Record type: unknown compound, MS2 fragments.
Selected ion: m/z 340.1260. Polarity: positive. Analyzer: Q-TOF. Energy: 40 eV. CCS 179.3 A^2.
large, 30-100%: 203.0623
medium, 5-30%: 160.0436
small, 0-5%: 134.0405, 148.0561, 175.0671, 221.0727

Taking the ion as [M+H]+, the neutral mass is 340.1260 - 1.0073 = 339.1187 Da.
My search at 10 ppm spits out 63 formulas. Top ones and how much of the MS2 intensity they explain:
C19H15F2N3O +1.2 ppm, 100%
C14H13N9O2 -1.5 ppm, 100%
C16H16F3N3O2 -2.2 ppm, 100%
C9H13F4N9O +2.4 ppm, 100%
C13H25NO5S2 +3.9 ppm, 100%
Both C19H15F2N3O and C14H13N9O2 account for the product ions equally. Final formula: C19H15F2N3O (+1.2 ppm, RDBE 13).
Main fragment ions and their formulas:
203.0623 C11H8FN2O+, loss of C8H8FN
160.0436 C9H5FN2+, loss of C10H11FNO
134.0405 C8H5FN+, loss of C11H11FN2O
The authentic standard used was 5-fluoro-1-[1-(4-fluorophenyl)-5-methyl-1H-pyrazole-3-carbonyl]-2,3-dihydro-1H-indole, C19H15F2N3O, SMILES Cc1cc(C(=O)N2CCc3cc(F)ccc32)nn1-c1ccc(F)cc1.
